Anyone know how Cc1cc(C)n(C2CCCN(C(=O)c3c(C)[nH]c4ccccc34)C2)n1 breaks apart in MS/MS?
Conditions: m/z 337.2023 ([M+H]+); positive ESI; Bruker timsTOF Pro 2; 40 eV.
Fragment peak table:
s (above 30% of base peak): m/z 84.0812, 158.0610
m (5-30%): m/z 130.0660, 180.1502
Ion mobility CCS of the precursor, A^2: 179.9
